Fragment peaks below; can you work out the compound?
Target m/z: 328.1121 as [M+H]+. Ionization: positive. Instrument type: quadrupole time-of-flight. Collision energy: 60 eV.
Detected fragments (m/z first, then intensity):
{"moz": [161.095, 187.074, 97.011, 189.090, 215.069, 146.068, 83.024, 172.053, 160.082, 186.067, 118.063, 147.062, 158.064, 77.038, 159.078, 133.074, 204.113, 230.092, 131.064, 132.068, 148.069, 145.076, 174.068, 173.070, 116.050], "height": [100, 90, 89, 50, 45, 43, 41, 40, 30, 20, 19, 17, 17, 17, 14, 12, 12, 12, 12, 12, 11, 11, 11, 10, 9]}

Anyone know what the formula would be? C17H17N3O2S
Proposed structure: COc1cccc(-c2cc(NC(=O)Cc3cccs3)n(C)n2)c1
